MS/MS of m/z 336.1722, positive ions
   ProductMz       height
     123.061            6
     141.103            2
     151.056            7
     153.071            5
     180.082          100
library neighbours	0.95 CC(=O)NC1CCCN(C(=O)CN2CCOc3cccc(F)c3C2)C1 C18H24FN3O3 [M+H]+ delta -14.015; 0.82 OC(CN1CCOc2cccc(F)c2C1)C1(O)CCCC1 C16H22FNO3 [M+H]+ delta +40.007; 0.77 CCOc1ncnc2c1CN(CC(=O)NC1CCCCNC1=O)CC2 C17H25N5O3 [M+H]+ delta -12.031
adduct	[M+H]+
formula	C17H22FN3O3
precursor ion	C17H23FN3O3+
fragments	180.082 C10H11FNO+, 153.071 C9H10FO+, 151.056 C9H8FO+, 123.061 C8H8F+
rdbe	8
smiles	N1(C(=O)CN2CCOc3cccc(F)c3C2)CCCC(C(N)=O)C1
name	1-[2-(6-fluoro-2,3,4,5-tetrahydro-1,4-benzoxazepin-4-yl)acetyl]piperidine-3-carboxamide
instrument	Bruker timsTOF Pro 2
collision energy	40 eV
ccs	175.7
